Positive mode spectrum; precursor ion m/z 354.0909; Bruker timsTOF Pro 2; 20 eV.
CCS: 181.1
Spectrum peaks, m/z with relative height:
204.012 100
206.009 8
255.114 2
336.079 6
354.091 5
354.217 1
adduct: [M+H]+
candidate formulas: C9H17FN7O3PS (+0.3 ppm), C18H15N3O3S (+0.6 ppm), C19H16NO4P (+5.5 ppm); 104 CHNOPSFCl formulas within 10 ppm
formula: C18H15N3O3S
smiles: NC(=O)Cc1ccc(NC(=O)c2ccc(-c3cccs3)[nH]c2=O)cc1
